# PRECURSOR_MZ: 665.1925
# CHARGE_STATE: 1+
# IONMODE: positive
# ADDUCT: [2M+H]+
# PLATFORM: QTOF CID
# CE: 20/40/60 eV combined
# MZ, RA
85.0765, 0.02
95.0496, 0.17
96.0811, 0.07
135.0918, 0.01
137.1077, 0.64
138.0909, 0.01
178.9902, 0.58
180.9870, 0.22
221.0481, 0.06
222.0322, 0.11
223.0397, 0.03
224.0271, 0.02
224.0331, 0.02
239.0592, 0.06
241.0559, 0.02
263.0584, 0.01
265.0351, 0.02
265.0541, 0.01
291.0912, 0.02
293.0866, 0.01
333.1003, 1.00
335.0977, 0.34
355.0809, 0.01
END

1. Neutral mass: 332.0928
2. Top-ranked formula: C17H17ClN2O3
3. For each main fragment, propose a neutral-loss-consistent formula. 333.1003 C17H18ClN2O3+, 222.0322 C11H9ClNO2+, 221.0481 C11H10ClN2O+, 178.9902 C9H4ClO2+, 137.1077 C8H13N2+, 96.0811 C6H10N+, 95.0496 C6H7O+
4. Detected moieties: amide; lactam; benzene ring; furan; aryl chloride
5. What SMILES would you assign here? O=C(c1ccc(Cl)c2occc12)N1CCNC(=O)CC12CCC2
